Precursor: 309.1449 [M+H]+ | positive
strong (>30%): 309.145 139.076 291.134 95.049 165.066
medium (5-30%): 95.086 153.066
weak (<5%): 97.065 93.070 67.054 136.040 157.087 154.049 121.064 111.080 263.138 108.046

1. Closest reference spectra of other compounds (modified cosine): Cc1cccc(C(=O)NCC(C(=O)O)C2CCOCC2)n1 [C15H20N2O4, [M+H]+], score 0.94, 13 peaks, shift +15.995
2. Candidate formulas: C21H18F2 (-0.1 ppm), C15H20N2O5 (+1.3 ppm), C10H20F4N2O4 (+5.5 ppm); 33 CHNOPSFCl formulas within 10 ppm
3. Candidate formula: C15H20N2O5
4. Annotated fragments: 291.134 C15H19N2O4+, 139.076 C8H11O2+, 95.049 C6H7O+
5. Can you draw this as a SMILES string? COc1ccnc(C(=O)NCC(C(=O)O)C2CCOCC2)c1
6. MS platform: Bruker timsTOF Pro 2
7. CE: 20 eV
8. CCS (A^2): 174.2
